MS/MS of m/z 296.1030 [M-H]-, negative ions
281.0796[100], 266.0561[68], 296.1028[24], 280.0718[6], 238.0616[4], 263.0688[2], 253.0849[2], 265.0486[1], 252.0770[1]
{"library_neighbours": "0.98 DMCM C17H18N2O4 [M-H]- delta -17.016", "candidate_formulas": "C9H12FN9O2 (+1.6 ppm), C16H15N3O3 (-3.6 ppm), C8H17ClFN7O2 (-4.6 ppm); 17 CHNOPSFCl formulas within 5 ppm", "formula": "C16H15N3O3", "precursor_ion": "C16H14N3O3-", "fragments": "281.0796 C15H11N3O3-, 280.0718 C15H10N3O3-, 266.0561 C14H8N3O3-", "neutral_losses": "CH3 (a methyl radical) to 281.0796", "rdbe": "11", "smiles": "COc1cc2ncnc(Nc3ccc(O)cc3)c2cc1OC", "name": "JANEX-1", "instrument": "Orbitrap ID-X", "collision_energy": "NCE 30%"}
